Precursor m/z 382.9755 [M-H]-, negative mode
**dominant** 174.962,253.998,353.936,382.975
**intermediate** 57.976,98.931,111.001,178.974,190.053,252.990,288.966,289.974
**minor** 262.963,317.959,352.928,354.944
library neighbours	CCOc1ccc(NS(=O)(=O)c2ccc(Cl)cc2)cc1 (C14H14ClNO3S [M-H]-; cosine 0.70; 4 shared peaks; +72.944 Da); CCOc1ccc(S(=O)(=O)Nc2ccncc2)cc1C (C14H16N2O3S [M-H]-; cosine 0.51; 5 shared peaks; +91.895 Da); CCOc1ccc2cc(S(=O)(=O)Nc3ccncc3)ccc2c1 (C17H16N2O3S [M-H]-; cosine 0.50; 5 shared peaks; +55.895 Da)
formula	C15H13ClN2O2S3
fragments	353.936 C13H7ClN2O2S3-, 352.928 C13H6ClN2O2S3-, 178.974 C7H3N2S2-, 174.962 C6H4ClO2S-, 111.001 C6H4Cl-
groups	aniline nitrogen, sulfonamide, thioether, benzene ring, thiazole, aryl chloride
name	2-CHLORO-N-[2-(ETHYLSULFANYL)-1,3-BENZOTHIAZOL-6-YL]BENZENE-1-SULFONAMIDE
smiles	c1(NS(=O)(=O)c2ccccc2Cl)ccc2nc(SCC)sc2c1
instrument	Orbitrap ID-X, MSn scans merged into one pseudo-MS2
collision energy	merged NCE 20/40/45/60
